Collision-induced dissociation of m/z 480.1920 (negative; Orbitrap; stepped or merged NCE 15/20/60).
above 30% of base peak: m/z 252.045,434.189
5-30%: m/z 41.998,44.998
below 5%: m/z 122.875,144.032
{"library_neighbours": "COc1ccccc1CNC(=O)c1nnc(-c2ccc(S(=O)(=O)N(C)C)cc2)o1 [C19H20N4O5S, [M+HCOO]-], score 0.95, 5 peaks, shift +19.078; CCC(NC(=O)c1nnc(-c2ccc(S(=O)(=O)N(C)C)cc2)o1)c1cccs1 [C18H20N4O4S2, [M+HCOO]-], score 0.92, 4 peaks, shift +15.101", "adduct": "[M+HCOO]-", "neutral_mass": "435.1940", "candidate_formulas": "C15H27ClF5N7 (+0.3 ppm), C20H29N5O4S (-0.5 ppm), C21H35Cl2NO4 (-1.2 ppm), C21H22FN9O (+1.5 ppm); 76 CHNOPSFCl formulas within 5 ppm", "formula": "C20H29N5O4S", "diagnostic_ions": "41.998 = cyanate", "groups": "amide, tertiary amine, sulfonamide, benzene ring", "name": "N-{2-[CYCLOHEXYL(METHYL)AMINO]ETHYL}-5-[4-(DIMETHYLSULFAMOYL)PHENYL]-1,3,4-OXADIAZOLE-2-CARBOXAMIDE", "smiles": "CN(CCNC(=O)c1nnc(-c2ccc(S(=O)(=O)N(C)C)cc2)o1)C1CCCCC1"}
